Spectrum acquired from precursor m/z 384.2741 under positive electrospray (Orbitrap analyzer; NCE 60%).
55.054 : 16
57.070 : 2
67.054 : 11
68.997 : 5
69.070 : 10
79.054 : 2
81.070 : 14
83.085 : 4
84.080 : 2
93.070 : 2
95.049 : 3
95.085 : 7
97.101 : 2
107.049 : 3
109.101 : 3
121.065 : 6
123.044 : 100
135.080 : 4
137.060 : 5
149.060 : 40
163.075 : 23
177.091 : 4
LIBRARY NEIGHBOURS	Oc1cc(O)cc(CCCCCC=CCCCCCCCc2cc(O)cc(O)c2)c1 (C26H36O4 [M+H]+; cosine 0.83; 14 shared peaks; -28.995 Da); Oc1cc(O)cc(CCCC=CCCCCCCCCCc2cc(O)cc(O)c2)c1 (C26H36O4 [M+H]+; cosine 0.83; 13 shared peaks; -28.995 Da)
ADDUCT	[M+NH4]+
NEUTRAL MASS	366.2406
FORMULA	C21H34O5
CLASS	Fatty Acyls / Fatty alcohols
SMILES	CC(=O)OC(CCCCCCCCCC(C)O)Cc1cc(O)cc(O)c1
